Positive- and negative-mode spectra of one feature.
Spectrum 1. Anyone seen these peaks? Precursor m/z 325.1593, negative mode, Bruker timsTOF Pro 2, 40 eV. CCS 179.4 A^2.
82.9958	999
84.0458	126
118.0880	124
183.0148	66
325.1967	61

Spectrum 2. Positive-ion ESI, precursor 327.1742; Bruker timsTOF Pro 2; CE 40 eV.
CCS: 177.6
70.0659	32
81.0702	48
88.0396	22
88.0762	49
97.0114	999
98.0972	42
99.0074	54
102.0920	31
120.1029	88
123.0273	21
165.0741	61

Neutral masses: 326.1666 from 325.1593 as [M-H]-, 326.1669 from 327.1742 as [M+H]+.
FORMULA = C16H26N2O3S
FRAGMENTS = from the [M+H]+ precursor, 165.0741 C10H13S+, 120.1029 C5H14NO2+, 97.0114 C5H5S+, 88.0762 C4H10NO+, 81.0702 C6H9+
SMILES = COCC(O)CN(C)C(=O)NC(c1cccs1)C1CCCC1
